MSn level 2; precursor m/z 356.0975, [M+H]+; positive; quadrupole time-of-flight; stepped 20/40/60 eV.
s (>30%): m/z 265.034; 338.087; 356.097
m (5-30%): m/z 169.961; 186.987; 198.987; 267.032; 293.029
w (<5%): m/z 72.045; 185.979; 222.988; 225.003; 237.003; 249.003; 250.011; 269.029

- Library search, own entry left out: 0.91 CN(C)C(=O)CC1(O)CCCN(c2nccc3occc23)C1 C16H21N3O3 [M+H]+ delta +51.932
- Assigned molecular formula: C15H22BrN3O2
- Propose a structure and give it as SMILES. Cc1cc(N2CCCC(O)(CC(=O)N(C)C)C2)ncc1Br
